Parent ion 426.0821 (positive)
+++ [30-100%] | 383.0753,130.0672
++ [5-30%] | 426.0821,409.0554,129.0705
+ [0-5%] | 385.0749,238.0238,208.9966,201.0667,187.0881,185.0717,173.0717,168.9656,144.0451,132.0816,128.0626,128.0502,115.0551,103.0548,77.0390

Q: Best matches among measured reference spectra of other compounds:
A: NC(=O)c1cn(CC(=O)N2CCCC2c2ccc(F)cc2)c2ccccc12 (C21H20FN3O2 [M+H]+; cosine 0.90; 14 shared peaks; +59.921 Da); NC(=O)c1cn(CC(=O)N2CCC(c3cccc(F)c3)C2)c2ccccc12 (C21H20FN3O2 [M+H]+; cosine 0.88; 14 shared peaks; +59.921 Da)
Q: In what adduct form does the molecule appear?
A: [M+H]+
Q: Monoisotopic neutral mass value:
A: 425.0739
Q: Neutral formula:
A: C21H20BrN3O2
Q: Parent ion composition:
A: C21H21BrN3O2+
Q: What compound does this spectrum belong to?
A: 1-{2-[2-(2-bromophenyl)pyrrolidin-1-yl]-2-oxoethyl}-1H-indole-3-carboxamide
Q: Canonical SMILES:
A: c12ccccc1c(C(N)=O)cn2CC(=O)N1CCCC1c1ccccc1Br
Q: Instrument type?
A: Bruker timsTOF Pro 2
Q: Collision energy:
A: 20/40/60 eV combined
Q: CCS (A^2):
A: 192.0
